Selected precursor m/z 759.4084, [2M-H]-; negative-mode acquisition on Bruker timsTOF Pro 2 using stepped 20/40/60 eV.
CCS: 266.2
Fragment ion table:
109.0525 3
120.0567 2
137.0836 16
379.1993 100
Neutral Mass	380.2073
Fragments	379.1993 C19H23N8O-, 137.0836 C6H9N4-, 109.0525 C4H5N4-
Formula	C19H24N8O
Rdbe	12
Groups	amide; pyrazole; pyrimidine
Smiles	O=C(Cc1c(C)nn(-c2nc(C)cc(C)n2)c1C)NC1(c2nnc[nH]2)CCC1
